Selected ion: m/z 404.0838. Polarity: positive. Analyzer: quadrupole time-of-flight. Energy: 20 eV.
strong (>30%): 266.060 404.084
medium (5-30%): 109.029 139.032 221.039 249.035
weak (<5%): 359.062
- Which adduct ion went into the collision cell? [M+H]+
- Neutral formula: C19H18ClN3O3S
- Annotation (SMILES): c1(C(C)NC(=O)Cc2csc(NC(=O)c3ccoc3C)n2)cccc(Cl)c1
